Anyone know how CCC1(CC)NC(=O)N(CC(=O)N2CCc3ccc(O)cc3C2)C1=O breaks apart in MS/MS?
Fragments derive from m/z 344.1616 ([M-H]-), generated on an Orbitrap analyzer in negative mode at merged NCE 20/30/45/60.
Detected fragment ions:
mass_to_charge = [41.998,108.009,119.050,125.036,146.061,148.077,151.015,155.082,205.098,231.077,300.099,344.161]
rel_int = [35.0,4.0,3.9,4.5,4.6,5.1,2.9,2.3,2.2,9.1,2.7,100.0]
ann = ["CNO-","C5H2NO2-","C8H7O-","C5H5N2O2-","C9H8NO-","C9H10NO-","C6H3N2O3-","C7H11N2O2-","C11H13N2O2-","C12H11N2O3-","C15H14N3O4-","C18H22N3O4-"]
